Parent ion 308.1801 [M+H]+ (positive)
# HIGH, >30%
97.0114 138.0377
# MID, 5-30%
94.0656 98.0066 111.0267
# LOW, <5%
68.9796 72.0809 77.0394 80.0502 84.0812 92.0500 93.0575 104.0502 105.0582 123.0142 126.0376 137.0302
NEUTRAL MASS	307.1718
FORMULA	C16H25N3OS
PRECURSOR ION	C16H26N3OS+
FRAGMENTS	138.0377 C7H8NS+, 105.0582 C7H7N+, 98.0066 C4H4NS+, 94.0656 C6H8N+, 84.0812 C5H10N+
SMILES	CC(C)C(NCc1nc2c(s1)CCC2)C(=O)N1CCCC1
NAME	(2S)-2-[({4H,5H,6H-cyclopenta[d][1,3]thiazol-2-yl}methyl)amino]-3-methyl-1-(pyrrolidin-1-yl)butan-1-one
INSTRUMENT	Bruker timsTOF Pro 2
COLLISION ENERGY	60 eV
